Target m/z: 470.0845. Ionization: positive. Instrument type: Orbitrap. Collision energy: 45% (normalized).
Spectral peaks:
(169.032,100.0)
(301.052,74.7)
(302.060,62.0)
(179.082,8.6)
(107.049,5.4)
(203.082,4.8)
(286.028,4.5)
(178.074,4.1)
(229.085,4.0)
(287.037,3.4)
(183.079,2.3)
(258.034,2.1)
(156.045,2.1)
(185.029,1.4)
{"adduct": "[M+H]+", "fragments": "179.082 C9H11N2O2+, 178.074 C9H10N2O2+, 169.032 C8H9O2S+, 107.049 C7H7O+", "formula": "C22H19N3O5S2", "rdbe": "15", "groups": "methoxy; nitrile; benzene ring; thiophene; imidazole", "smiles": "COc1cc2ncn(-c3cc(OCc4ccccc4S(C)(=O)=O)c(C#N)s3)c2cc1OC"}
